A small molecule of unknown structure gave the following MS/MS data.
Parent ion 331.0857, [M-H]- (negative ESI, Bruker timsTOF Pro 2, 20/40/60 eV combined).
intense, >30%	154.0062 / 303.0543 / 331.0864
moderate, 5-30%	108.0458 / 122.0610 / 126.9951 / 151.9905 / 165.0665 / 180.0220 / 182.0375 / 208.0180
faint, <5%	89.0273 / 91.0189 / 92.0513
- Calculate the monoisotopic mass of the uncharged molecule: 332.0928
- Precursor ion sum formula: C17H16ClN2O3-
- Peak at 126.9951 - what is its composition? C6H4ClO-
- Losses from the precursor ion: C2H4 (ethylene) to 303.0543
- Formula: C17H17ClN2O3
- Translate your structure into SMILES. Cc1cccn(CC(=O)NC2CCOc3c(Cl)cccc32)c1=O
